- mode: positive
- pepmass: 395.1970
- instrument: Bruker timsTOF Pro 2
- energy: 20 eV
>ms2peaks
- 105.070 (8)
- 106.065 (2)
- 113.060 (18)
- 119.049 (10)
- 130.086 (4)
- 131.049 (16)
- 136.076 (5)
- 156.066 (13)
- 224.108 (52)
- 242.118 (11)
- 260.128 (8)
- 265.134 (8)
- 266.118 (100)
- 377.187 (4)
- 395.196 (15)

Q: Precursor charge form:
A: [M+H]+
Q: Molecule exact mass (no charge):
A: 394.1893
Q: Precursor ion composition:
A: C23H27N2O4+
Q: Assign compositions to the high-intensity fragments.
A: 266.118 C17H16NO2+; 265.134 C17H17N2O+; 242.118 C15H16NO2+; 224.108 C15H14NO+; 156.066 C7H10NO3+; 131.049 C9H7O+; 119.049 C8H7O+; 113.060 C6H9O2+
Q: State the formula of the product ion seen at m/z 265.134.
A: C17H17N2O+
Q: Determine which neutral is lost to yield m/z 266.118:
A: C6H11NO2
Q: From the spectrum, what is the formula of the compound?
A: C23H26N2O4
Q: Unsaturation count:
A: 12
Q: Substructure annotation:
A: carboxylic acid, amide, benzene ring
Q: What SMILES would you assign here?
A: Cc1ccc(C(=O)NC(CC(=O)NC2(CC(=O)O)CCC2)c2ccccc2)cc1
Q: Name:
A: 2-(1-{3-[(4-methylphenyl)formamido]-3-phenylpropanamido}cyclobutyl)acetic acid
